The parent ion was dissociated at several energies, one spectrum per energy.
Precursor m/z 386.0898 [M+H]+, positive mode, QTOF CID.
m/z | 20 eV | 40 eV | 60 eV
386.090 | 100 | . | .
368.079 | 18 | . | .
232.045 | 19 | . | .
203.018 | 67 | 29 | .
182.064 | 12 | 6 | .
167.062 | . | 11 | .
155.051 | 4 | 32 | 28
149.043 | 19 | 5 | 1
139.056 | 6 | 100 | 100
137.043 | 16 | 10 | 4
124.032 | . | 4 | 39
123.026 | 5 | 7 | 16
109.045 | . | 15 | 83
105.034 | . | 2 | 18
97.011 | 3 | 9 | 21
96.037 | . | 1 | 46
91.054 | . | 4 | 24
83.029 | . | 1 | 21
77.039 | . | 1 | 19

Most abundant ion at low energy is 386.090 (C17H21FNO4S2+); at high energy it is 139.056 (C8H8FO+).
fragments: 368.079 C17H19FNO3S2+, 232.045 C9H11FNO3S+, 203.018 C8H8FO3S+, 139.056 C8H8FO+, 124.032 C7H5FO+, 123.026 C7H7S+, 109.045 C7H6F+, 105.034 C7H5O+
formula: C17H20FNO4S2
smiles: O(C)c1ccc(S(=O)(=O)N2CC(CO)C(c3ccsc3)C2)c(C)c1F
name: [1-(3-fluoro-4-methoxy-2-methylbenzenesulfonyl)-4-(thiophen-3-yl)pyrrolidin-3-yl]methanol
